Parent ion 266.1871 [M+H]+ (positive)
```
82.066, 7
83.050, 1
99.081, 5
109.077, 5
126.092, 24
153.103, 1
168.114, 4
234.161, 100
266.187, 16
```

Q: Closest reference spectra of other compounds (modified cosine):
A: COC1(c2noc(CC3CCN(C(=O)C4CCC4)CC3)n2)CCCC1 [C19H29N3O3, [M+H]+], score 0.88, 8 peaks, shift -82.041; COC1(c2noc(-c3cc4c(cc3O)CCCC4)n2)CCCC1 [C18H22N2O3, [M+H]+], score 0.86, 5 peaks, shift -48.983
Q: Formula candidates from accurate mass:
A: C14H23N3O2 (+3.0 ppm), C13H28ClNO2 (-3.9 ppm), C11H27N3O2S (-9.7 ppm); 8 CHNOPSFCl formulas within 10 ppm
Q: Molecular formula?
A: C14H23N3O2
Q: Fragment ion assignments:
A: 234.161 C13H20N3O+, 109.077 C6H9N2+, 82.066 C5H8N+
Q: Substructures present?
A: methoxy, secondary amine, piperidine
Q: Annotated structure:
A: COC1(c2noc(CC3CCNCC3)n2)CCCC1
Q: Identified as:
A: 4-{[3-(1-methoxycyclopentyl)-1,2,4-oxadiazol-5-yl]methyl}piperidine
Q: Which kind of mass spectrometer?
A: Bruker timsTOF Pro 2
Q: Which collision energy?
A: 20 eV
Q: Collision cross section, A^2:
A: 162.2
